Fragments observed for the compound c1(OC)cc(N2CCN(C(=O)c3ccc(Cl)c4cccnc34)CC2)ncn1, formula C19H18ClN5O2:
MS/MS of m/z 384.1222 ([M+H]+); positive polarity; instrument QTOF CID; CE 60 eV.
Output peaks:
mz	rel_int
190.006	0.72
162.011	1.00
154.040	0.02
127.042	0.17
126.034	0.15
CCS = 181.7
